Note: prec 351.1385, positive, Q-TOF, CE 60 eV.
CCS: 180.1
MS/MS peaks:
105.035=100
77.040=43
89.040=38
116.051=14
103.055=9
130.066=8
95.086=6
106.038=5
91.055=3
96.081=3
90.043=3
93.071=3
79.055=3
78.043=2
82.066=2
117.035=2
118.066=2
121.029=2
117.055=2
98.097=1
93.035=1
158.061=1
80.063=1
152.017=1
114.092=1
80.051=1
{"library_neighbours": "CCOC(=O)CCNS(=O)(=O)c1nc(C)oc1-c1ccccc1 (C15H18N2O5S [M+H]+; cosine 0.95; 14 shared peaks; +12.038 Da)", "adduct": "[M+H]+", "candidate_formulas": "C17H22N2O4S (+3.4 ppm), C20H18F4O (+5.3 ppm), C10H25ClFN4O4P (+7.5 ppm), C10H14F4N10 (-7.7 ppm); 79 CHNOPSFCl formulas within 10 ppm", "formula": "C17H22N2O4S", "fragments": "130.066 C9H8N+; 116.051 C8H6N+; 96.081 C6H10N+; 95.086 C7H11+; 77.040 C6H5+", "diagnostic_ions": "77.040 = phenyl", "smiles": "Cc1nc(S(=O)(=O)NCC2CCOC(C)C2)c(-c2ccccc2)o1"}
